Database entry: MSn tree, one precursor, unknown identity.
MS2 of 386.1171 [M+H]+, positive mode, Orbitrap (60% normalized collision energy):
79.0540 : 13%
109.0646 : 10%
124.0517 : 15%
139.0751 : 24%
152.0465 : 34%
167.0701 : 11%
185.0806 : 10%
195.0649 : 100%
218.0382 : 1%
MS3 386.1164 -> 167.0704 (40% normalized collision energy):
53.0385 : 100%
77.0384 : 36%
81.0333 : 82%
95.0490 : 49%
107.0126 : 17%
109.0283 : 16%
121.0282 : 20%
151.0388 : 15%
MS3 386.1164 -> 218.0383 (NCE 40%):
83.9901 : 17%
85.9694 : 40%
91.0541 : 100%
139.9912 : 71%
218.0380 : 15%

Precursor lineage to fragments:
C19H20N3O4S+ -(C10H9N3OS)-> C9H11O3+
C19H20N3O4S+ -(C9H12O3)-> C10H8N3OS+
Molecular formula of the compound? C19H19N3O4S
Connectivity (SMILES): COc1cc(C(=O)Nc2nnc(Cc3ccccc3)s2)cc(OC)c1OC
